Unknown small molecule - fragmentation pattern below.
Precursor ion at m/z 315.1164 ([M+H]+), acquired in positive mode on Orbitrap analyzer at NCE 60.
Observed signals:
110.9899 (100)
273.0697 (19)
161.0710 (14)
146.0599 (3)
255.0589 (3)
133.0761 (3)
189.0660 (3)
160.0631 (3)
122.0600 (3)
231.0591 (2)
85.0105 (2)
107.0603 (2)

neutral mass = 314.1089
neutral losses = C3H6 (propene) to 273.0697
formula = C17H18N2O2S
smiles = CCCN1C(=O)CCc2cc(NC(=O)c3cccs3)ccc21
